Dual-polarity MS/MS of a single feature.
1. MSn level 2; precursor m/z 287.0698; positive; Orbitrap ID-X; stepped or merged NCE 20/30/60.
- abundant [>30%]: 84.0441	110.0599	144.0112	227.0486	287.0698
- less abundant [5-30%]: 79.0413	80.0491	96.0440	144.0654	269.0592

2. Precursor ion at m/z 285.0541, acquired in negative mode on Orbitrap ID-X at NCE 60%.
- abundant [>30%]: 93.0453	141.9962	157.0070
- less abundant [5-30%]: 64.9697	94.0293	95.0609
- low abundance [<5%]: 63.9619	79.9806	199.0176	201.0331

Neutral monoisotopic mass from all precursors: 286.0625 from 287.0698 as [M+H]+, 286.0614 from 285.0541 as [M-H]-.
Question: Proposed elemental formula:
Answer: C11H14N2O5S
Question: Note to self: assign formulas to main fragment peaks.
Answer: from the [M+H]+ precursor, 227.0486 C9H11N2O3S+; 144.0112 C5H6NO2S+; 110.0599 C6H8NO+; 84.0441 C4H6NO+; 79.0413 C5H5N+
Question: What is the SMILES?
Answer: O=C(O)CC1CN(S(=O)(=O)c2cccnc2)CCO1
